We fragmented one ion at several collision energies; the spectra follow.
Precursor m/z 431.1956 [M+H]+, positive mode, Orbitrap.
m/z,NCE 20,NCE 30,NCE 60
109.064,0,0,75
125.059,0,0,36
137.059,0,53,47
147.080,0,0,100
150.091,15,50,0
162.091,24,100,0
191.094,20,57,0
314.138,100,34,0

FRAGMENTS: 314.138 C18H20NO4+; 191.094 C11H13NO2+; 162.091 C10H12NO+; 150.091 C9H12NO+; 137.059 C8H9O2+; 125.059 C7H9O2+; 109.064 C7H9O+
FORMULA: C26H26N2O4
SMILES: COc1ccc(OCC(=O)NCC(c2ccc(OC)cc2)c2c[nH]c3ccccc23)cc1
NAME: N-[2-(1H-indol-3-yl)-2-(4-methoxyphenyl)ethyl]-2-(4-methoxyphenoxy)acetamide
